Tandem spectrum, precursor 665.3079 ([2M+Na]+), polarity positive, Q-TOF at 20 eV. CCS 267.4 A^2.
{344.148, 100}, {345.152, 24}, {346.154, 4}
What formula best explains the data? C18H19N5O. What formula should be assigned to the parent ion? C36H38N10NaO2+.
